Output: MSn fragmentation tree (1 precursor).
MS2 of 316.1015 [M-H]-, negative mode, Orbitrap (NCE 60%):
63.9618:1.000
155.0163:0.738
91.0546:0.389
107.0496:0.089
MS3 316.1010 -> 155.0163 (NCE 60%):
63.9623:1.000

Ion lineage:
C17H18NO3S- -(C10H11NO)-> C7H7O2S-
FORMULA	C17H19NO3S
NAME	N-phenyl-4-tosylbutanamide
SMILES	Cc1ccc(S(=O)(=O)CCCC(=O)Nc2ccccc2)cc1
